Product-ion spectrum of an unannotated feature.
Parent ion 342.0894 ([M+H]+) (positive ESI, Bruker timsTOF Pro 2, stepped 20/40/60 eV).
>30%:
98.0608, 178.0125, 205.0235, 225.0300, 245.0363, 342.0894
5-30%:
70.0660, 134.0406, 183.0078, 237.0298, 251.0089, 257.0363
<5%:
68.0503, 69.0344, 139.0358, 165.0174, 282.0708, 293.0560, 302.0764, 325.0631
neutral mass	341.0810
precursor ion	C15H15F3N3OS+
fragments	257.0363 C11H8F3N2S+; 245.0363 C10H8F3N2S+; 237.0298 C11H7F2N2S+; 205.0235 C10H6FN2S+; 98.0608 C5H8NO+
diagnostic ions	70.0660 = pyrrolinium (proline/pyrrolidine immonium)
formula	C15H14F3N3OS
rdbe	9
groups	amide, secondary amine, benzene ring, pyrrolidine, thiazole, trifluoromethyl
smiles	O=C(Nc1nc(-c2ccccc2C(F)(F)F)cs1)C1CCNC1
name	N-{4-[2-(trifluoromethyl)phenyl]-1,3-thiazol-2-yl}pyrrolidine-3-carboxamide
